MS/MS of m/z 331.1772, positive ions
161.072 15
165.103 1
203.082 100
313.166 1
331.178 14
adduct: [M+H]+
candidate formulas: C12H25F3N4OS (-0.6 ppm), C17H22N4O3 (+2.2 ppm), C13H27FO8 (+2.8 ppm), C12H23ClN8O (+4.8 ppm), C11H27ClN4O5 (+8.9 ppm); 39 CHNOPSFCl formulas within 10 ppm
formula: C17H22N4O3
fragments: 203.082 C11H11N2O2+; 161.072 C9H9N2O+
smiles: Cn1c(=O)n(CCC(=O)NC2CCCCNC2=O)c2ccccc21
instrument: Bruker timsTOF Pro 2
collision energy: 20 eV
ccs: 182.0
